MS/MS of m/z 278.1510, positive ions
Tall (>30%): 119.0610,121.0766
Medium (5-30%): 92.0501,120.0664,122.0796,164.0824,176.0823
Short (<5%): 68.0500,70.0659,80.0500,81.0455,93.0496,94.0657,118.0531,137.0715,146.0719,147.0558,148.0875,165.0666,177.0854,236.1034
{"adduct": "[M+H]+", "candidate_formulas": "C13H24ClNO3 (-2.7 ppm), C14H19N3O3 (+3.9 ppm), C12H21F2N3S (+4.7 ppm), C12H16FN7 (-5.0 ppm), C9H17F2N7O (-9.2 ppm); 12 CHNOPSFCl formulas within 10 ppm", "formula": "C14H19N3O3", "fragments": "176.0823 C9H10N3O+; 164.0824 C8H10N3O+; 121.0766 C7H9N2+; 119.0610 C7H7N2+; 92.0501 C6H6N+", "name": "3-[1-(2-cyclopropylpyrimidin-4-yl)-N-(propan-2-yl)formamido]propanoic acid", "smiles": "CC(C)N(CCC(=O)O)C(=O)c1ccnc(C2CC2)n1", "instrument": "Bruker timsTOF Pro 2", "collision_energy": "40 eV", "ccs": "166.1"}
